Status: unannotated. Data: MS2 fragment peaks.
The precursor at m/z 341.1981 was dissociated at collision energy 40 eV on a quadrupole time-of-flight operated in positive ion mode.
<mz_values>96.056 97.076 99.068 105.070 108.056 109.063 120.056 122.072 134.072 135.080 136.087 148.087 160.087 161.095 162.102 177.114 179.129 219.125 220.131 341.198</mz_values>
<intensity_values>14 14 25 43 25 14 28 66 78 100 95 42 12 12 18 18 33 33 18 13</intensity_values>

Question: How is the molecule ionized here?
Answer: [M+H]+
Question: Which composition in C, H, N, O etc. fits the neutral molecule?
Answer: C19H24N4O2
Question: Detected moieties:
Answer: amide; aniline nitrogen; benzene ring
Question: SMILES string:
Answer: c1ccc(OCC(=O)N2CCCN(c3cccnn3)CC2)c(C)c1C
